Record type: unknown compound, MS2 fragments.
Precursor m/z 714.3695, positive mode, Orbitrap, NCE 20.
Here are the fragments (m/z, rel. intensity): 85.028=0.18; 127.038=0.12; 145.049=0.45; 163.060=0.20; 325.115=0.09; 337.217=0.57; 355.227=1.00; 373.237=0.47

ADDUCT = [M+NH4]+
FORMULA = C35H52O14
GROUPS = lactone, alcohol, glycoside, steroid-type tetracycle
NAME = Xysmalorin
SMILES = CC12CCC(OC3OC(CO)C(O)C(O)C3OC3OC(CO)C(O)C(O)C3O)CC1=CCC1C2CCC2(C)C(C3=CC(=O)OC3)CCC12O
MAIN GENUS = Xysmalobium
